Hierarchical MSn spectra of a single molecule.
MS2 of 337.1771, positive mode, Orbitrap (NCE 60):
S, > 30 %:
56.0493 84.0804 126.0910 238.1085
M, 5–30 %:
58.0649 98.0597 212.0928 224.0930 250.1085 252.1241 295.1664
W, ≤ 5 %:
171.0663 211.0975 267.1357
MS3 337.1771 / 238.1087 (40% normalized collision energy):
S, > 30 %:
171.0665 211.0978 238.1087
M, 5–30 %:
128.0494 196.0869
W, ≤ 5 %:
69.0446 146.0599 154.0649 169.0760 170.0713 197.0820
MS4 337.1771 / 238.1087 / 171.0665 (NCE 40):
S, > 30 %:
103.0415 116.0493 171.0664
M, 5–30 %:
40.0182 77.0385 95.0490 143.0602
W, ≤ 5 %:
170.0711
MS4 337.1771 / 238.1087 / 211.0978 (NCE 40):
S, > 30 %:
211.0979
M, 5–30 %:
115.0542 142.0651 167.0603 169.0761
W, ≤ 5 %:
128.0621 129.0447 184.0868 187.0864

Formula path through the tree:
C18H21N6O+, minus C5H9NO gives C13H12N5+, minus C4H5N gives C9H7N4+
C18H21N6O+, minus C5H9NO gives C13H12N5+, minus CHN gives C12H11N4+
- Name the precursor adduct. [M+H]+
- Chemical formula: C18H20N6O
- Connectivity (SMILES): C1CN(C(C)=O)CCN(c2cc(-c3ccccc3)nc3ncnn23)C1
